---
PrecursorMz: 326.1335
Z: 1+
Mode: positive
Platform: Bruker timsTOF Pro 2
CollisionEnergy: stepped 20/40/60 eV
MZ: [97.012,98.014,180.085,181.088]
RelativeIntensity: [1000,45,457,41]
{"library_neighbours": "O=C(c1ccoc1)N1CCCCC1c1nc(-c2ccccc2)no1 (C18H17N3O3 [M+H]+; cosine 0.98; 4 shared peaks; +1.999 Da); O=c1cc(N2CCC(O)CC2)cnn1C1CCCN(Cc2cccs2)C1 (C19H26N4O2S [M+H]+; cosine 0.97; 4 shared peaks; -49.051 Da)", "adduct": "[M+H]+", "formula": "C18H19N3OS", "precursor_ion": "C18H20N3OS+", "groups": "tertiary amine, benzene ring, thiophene", "smiles": "CC(c1nnc(-c2ccccc2)o1)N(Cc1ccsc1)C1CC1"}
